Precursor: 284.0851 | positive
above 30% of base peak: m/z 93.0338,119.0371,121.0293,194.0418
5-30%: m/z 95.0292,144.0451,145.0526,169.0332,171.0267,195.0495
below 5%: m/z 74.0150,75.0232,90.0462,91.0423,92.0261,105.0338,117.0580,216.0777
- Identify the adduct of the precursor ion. [M+H]+
- Formula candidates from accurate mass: C11H16ClF2NO3 (-3.0 ppm), C12H11F2N3O3 (+3.4 ppm), C12H14FN3O2S (-4.4 ppm); 33 CHNOPSFCl formulas within 10 ppm
- Identify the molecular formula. C12H11F2N3O3
- Main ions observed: 95.0292 C6H4F+; 93.0338 C6H5O+
- List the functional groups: amide, benzene ring
- Which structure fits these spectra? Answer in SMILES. CNC(=O)Cc1noc(-c2ccc(OC(F)F)cc2)n1
- MS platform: Bruker timsTOF Pro 2
- CE: 60 eV
- CCS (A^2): 160.6
